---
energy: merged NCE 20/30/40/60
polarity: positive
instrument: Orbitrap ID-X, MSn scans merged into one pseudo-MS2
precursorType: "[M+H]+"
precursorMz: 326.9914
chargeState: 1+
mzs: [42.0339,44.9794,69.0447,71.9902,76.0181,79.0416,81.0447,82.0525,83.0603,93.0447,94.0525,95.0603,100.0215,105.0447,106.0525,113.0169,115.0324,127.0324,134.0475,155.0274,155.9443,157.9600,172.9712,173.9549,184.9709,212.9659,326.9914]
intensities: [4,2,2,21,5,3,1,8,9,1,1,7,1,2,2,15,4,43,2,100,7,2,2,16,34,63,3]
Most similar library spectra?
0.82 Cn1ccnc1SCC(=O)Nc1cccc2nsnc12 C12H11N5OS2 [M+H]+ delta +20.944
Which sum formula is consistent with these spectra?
C11H11BrN4OS
Suggested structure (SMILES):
c1nc(NC(=O)CSc2nccn2C)ccc1Br
